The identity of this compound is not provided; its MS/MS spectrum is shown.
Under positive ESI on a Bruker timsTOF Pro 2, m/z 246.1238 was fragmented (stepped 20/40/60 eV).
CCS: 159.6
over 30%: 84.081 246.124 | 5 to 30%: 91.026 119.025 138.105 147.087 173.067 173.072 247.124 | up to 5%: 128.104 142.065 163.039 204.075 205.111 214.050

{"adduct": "[M+H-CH3OH]+", "formula": "C14H19N3O3", "groups": "amide, methoxy, nitrile, morpholine", "smiles": "COCC1CN(C(=O)c2cc(C#N)c[nH]2)CC(C)(C)O1"}
